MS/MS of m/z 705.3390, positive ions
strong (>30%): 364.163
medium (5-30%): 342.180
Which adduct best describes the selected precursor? [2M+Na]+
From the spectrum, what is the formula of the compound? C19H23N3O3
Instrument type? Bruker timsTOF Pro 2
Collision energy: 20 eV
CCS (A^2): 264.8
